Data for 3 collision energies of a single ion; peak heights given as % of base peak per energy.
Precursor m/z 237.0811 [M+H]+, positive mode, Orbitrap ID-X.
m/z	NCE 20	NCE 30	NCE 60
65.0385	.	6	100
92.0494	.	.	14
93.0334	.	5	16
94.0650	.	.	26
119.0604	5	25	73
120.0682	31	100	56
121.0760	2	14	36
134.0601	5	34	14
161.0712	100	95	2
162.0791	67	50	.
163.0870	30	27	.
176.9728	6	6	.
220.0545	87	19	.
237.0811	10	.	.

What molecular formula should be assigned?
C10H12N4OS
Tentative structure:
CC(=O)Nc1ccc(C=NNC(N)=S)cc1
Known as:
Thiacetazone
